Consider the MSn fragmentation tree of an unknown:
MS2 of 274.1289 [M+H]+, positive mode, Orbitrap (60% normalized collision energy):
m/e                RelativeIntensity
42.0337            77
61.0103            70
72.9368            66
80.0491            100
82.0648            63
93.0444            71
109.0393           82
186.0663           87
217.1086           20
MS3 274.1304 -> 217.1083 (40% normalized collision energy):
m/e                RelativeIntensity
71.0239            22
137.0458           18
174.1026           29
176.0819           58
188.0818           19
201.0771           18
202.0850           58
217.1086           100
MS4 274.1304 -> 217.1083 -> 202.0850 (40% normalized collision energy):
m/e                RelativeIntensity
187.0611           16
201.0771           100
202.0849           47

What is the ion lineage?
C13H16N5O2+ -(C2H3NO)-> C11H13N4O+ -(CH3)-> C10H10N4O+
Formula: C13H15N5O2
Smiles: Cc1noc2ncnc(N3CCC4(CNC(=O)C4)C3)c12
